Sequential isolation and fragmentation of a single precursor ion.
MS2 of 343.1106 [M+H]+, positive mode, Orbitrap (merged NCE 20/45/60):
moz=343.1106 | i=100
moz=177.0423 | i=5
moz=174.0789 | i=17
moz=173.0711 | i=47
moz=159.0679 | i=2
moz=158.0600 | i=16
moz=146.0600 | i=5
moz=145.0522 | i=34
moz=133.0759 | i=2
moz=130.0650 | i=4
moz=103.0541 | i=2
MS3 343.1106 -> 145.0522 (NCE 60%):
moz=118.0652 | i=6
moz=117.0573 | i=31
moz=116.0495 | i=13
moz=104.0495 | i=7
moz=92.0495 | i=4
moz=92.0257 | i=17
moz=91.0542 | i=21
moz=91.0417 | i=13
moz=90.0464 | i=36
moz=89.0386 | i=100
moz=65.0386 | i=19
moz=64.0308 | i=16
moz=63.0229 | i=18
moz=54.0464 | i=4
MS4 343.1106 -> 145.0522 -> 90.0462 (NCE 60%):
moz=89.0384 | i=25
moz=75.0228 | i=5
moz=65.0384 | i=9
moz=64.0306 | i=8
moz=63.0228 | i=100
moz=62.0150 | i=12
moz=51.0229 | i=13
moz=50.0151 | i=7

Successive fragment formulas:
C18H19N2O3S+ -(C9H12NO2S)-> C9H7NO+ -(C2HNO)-> C7H6+
1. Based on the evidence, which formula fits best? C18H18N2O3S
2. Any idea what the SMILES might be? Cc1ccc(S(=O)(=O)NCc2cncc(-c3ccco3)c2)cc1C
